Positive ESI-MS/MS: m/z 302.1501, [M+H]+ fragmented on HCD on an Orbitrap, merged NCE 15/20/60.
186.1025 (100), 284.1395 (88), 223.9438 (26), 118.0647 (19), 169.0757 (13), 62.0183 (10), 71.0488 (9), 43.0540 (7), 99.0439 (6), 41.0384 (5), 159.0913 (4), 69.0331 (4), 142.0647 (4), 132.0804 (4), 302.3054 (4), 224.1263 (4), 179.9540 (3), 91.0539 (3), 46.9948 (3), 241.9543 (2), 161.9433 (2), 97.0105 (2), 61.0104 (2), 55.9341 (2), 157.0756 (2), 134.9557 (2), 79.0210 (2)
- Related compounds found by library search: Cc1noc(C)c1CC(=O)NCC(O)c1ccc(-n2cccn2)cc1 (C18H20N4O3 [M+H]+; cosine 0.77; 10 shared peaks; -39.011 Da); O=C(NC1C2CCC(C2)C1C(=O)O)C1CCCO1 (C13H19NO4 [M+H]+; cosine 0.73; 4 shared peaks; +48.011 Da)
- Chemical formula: C16H19N3O3
- Formula, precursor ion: C16H20N3O3+
- Which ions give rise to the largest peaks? 284.1395 C16H18N3O2+, 186.1025 C11H12N3+, 118.0647 C8H8N+
- Which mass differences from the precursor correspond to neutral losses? H2O (water) to 284.1395
- Identify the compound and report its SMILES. O=C(NCC(O)c1ccc(-n2cccn2)cc1)C1CCOC1
- Proposed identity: N-{2-hydroxy-2-[4-(1H-pyrazol-1-yl)phenyl]ethyl}oxolane-3-carboxamide
